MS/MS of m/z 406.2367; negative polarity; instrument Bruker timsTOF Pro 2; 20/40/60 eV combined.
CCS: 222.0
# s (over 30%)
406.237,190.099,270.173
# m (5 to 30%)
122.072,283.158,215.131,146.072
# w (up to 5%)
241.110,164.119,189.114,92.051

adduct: [M-H]-
neutral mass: 407.2434
precursor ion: C22H28N7O-
formula: C22H29N7O
groups: amide, pyrazole, pyrimidine
smiles: Cc1cc(C)nc(-n2cc(C(=O)Nc3cc(C4CCCCC4)[nH]n3)c(C(C)C)n2)n1
